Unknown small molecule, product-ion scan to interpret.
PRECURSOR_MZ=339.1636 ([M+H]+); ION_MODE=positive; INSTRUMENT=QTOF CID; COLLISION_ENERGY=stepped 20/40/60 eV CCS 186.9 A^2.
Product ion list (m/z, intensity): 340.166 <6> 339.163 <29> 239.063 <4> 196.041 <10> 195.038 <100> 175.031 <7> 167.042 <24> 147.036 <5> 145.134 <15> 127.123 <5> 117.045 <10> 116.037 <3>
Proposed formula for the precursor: C16H21F2N4O2+
Identify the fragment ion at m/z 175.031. C9H4FN2O+
Molecular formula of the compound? C16H20F2N4O2
Predicted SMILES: CC1CN(CCO)CCN1C(=O)c1ccc2[nH]c(C(F)F)nc2c1
